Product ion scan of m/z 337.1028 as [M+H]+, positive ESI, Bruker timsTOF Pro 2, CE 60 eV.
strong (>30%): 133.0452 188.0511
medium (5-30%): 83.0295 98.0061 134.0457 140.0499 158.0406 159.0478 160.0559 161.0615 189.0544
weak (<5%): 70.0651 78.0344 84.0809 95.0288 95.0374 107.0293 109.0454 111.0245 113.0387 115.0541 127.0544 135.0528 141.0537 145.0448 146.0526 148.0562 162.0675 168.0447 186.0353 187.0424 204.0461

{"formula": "C16H17FN2O3S", "smiles": "CN(CC1CC1)S(=O)(=O)c1cccnc1Oc1ccc(F)cc1"}
